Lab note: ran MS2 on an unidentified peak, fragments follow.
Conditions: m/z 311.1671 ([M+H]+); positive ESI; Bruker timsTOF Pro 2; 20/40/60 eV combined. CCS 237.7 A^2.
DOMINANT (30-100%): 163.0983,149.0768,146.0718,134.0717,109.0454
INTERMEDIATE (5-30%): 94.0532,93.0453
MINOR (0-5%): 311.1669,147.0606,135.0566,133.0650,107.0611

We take [M+H]+, so the intact neutral weighs 311.1671 - 1.0073 = 310.1598 Da.
Only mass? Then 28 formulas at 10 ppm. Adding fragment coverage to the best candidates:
C18H19FN4 +1.4 ppm, 100%
C15H20F2N4O -2.2 ppm, 100%
C10H18N10O2 -5.1 ppm, 87%
C13H22N6OS +7.2 ppm, 69%
C15H23FN4S -9.4 ppm, 100%
Equal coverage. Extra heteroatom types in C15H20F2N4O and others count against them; C18H19FN4 stands (+1.4 ppm, RDBE 11).
Formulas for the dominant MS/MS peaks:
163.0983 C8H11N4+, loss of C10H9F
149.0768 C10H10F+, loss of C8H10N4
146.0718 C8H8N3+, loss of C10H12FN
134.0717 C7H8N3+, loss of C11H12FN
133.0650 C7H7N3+, loss of C11H13FN
109.0454 C7H6F+, loss of C11H14N4; fluorobenzyl
Hence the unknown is Fc1ccc2c(c1)C(NCCc1nnc3ccccn13)CCC2, corresponding to C18H19FN4.
